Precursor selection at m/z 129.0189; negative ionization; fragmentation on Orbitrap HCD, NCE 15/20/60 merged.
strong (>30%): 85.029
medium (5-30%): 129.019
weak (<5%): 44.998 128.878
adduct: [M-H]-
neutral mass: 130.0266
formula: C5H6O4
fragments: 85.029 C4H5O2-; 44.998 CHO2-
class: Fatty Acyls / Fatty acids and conjugates
groups: carboxylic acid
smiles: O=C(O)C=C(C)C(=O)O
name: Citraconic acid
